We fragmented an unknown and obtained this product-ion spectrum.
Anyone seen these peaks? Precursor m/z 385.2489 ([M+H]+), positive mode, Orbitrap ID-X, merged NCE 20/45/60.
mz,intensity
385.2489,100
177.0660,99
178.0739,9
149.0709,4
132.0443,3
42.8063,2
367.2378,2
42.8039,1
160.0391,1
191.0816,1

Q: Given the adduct [M+H]+, what is the neutral mass? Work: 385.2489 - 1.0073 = 384.2416 Da.
Of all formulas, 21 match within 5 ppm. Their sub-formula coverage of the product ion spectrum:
C23H32N2O3 +0.9 ppm, 97%
C17H33N6O2P +3.5 ppm, 96%
C16H29FN8O2 +4.9 ppm, 94%
Since C23H32N2O3 explains more fragment intensity than any rival, it was chosen (+0.9 ppm, RDBE 9).
Key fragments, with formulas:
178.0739 C9H10N2O2+, loss of C14H23O
177.0660 C9H9N2O2+, loss of C14H24O
149.0709 C8H9N2O+, loss of C15H24O2
Which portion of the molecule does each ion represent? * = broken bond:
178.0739 *Cc1c(O)cc2c(c1O*)C(N)=NC2
177.0660 *Cc1c(O)cc2c(c1O*)C(N)=NC2
149.0709 *c1c(O)cc2c(c1*)C(N)=NC2
Predicted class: Isoindoles
Compound: CC1CCC2C(C)(C)C(O)CCC2(C)C12Cc1c(O)cc3c(c1O2)C(N)=NC3; Formula: C23H32N2O3
